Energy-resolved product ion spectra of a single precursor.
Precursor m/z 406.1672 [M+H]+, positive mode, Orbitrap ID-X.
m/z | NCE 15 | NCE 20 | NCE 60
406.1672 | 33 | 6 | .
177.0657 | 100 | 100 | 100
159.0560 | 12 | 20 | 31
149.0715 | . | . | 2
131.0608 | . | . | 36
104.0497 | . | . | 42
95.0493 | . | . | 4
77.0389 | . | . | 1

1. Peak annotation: 131.0608 C8H7N2+
2. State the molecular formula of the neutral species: C22H20FN5O2
3. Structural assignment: Cc1cc(C(=O)N2CCCC(c3nc(-c4cccc(F)c4)no3)C2)c2[nH]ncc2c1
